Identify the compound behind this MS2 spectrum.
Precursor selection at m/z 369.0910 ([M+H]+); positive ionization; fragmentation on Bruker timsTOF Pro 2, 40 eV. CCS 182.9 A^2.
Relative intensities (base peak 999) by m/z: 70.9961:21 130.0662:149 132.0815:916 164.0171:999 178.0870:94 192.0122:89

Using [M+H]+, the arithmetic 369.0910 - 1.0073 gives 368.0837 Da for M.
Taking C19H16N2O4S from the 152 candidates at 10 ppm (+1.8 ppm error, RDBE 13).
Sub-formulas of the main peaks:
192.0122 C9H6NO2S+, loss of C10H11NO2
178.0870 C10H12NO2+, loss of C9H5NO2S
164.0171 C8H6NOS+, loss of C11H11NO3
132.0815 C9H10N+, loss of C10H7NO4S
130.0662 C9H8N+, loss of C10H9NO4S
Likely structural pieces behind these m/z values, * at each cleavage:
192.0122 *C(=O)Cc1csc(-c2ccoc2)n1
178.0870 *N1Cc2ccccc2CC1C(=O)O
164.0171 *Cc1csc(-c2ccoc2)n1
132.0815 *C1Cc2ccccc2CN1*
Result: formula C19H16N2O4S, SMILES O=C(O)C1Cc2ccccc2CN1C(=O)Cc1csc(-c2ccoc2)n1
